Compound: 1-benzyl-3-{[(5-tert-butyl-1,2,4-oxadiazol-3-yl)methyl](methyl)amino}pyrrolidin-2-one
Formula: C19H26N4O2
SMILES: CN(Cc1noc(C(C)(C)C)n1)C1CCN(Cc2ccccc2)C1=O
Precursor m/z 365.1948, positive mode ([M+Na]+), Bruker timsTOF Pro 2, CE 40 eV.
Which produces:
Strong [over 30%]: 217.134 [C13H17N2O+]	189.139 [C12H17N2+]	162.128
Medium [5 to 30%]: 72.081 [C4H10N+]	189.145	91.056 [C7H7+]	198.067
Collision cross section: 194.7
